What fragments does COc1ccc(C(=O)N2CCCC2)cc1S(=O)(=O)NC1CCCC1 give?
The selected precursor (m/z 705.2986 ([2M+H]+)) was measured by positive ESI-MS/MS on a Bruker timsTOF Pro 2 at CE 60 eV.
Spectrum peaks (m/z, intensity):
* 285.0906, 100 (C12H17N2O4S+)
* 268.0637, 50 (C12H14NO4S+)
* 353.1526, 38 (C17H25N2O4S+)
* 204.1024, 36 (C12H14NO2+)
* 282.0793, 9 (C13H16NO4S+)
* 214.0169, 7 (C8H8NO4S+)
CCS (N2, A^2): 261.5
